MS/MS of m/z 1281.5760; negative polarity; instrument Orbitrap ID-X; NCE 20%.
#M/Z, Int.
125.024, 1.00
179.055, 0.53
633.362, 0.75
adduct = [M-H]-
formula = C59H94O30
fragments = 633.362 C35H53O10-, 179.055 C6H11O6-, 125.024 C6H5O3-
class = Lipids and lipid-like molecules > Prenol lipids > Terpene glycosides
np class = Terpenoids / Triterpenoids
smiles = CC1(C)CCC2(C(=O)OC3OC(COC4OC(COC5OC(CO)C(O)C(O)C5O)C(O)C(O)C4O)C(O)C(OC4OC(CO)C(O)C(O)C4O)C3O)C(O)CC3(C)C(=CCC4C5(C)CCC(OC6OCC(O)C(O)C6O)C(C)(C(=O)O)C5CCC43C)C2C1
reported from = Saponaria officinalis
